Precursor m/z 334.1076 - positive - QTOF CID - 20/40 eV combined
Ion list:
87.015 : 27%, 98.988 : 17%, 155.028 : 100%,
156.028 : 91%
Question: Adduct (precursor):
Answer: [M+H]+
Question: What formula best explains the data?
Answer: C15H16ClN5O2
Question: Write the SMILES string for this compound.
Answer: COc1cccc(Cl)c1CNC(=O)Nc1ccn(CCC#N)n1
